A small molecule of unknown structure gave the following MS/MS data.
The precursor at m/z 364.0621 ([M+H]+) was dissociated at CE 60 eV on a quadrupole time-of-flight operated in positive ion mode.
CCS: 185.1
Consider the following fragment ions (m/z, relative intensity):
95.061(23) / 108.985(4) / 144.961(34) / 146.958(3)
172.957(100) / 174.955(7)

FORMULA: C17H15Cl2N3O2
SMILES: O=C(Nc1ccncc1)C1CCCN1C(=O)c1cc(Cl)ccc1Cl
